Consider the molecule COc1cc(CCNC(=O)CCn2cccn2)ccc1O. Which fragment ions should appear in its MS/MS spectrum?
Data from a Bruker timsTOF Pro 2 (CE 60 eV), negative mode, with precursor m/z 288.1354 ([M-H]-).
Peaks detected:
strong (30-100%): m/z 93.034 [C6H5O-] 121.030 [C7H5O2-]
medium (5-30%): m/z 67.030 [C3H3N2-]
weak (0-5%): m/z 64.007 122.038
CCS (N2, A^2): 166.0
